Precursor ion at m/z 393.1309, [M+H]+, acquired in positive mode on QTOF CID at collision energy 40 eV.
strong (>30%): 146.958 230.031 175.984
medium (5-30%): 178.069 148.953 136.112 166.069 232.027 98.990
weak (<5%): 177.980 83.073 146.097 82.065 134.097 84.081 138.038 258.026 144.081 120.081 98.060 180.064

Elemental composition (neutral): C19H24N2O3S2
Candidate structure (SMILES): CC(C)c1ccccc1NC(=O)C1CCCN(S(=O)(=O)c2cccs2)C1
